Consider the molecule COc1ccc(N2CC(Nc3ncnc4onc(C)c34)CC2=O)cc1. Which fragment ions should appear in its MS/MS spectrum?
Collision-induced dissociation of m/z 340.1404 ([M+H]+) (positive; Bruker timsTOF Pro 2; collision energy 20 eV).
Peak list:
148.051 8
151.062 19
165.103 16
188.072 9
190.087 57
309.098 12
340.141 100
